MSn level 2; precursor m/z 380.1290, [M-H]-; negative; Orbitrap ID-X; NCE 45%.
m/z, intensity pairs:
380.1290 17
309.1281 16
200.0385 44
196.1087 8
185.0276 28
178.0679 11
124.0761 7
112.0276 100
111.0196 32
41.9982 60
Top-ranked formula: C17H23N3O5S. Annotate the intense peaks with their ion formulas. 200.0385 C8H10NO3S-; 185.0276 C8H9O3S-; 112.0276 C4H4N2O2-; 111.0196 C4H3N2O2-; 41.9982 CNO-. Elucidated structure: COCc1ccccc1S(=O)(=O)N1CCC(C2(C)NC(=O)NC2=O)CC1.
